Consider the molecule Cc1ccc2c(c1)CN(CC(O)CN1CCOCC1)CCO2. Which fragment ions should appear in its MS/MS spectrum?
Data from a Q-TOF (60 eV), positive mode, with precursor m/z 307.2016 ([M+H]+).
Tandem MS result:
+++ [>30%]: [100.0761 [C5H10NO+]]
++ [5-30%]: [144.1027 [C7H14NO2+],119.0862 [C9H11+],121.0653 [C8H9O+]]
+ [<5%]: [105.0708 [C8H9+],91.0554 [C7H7+],147.0812 [C10H11O+],70.0659 [C4H8N+],77.0391 [C6H5+],72.0821 [C4H10N+]]
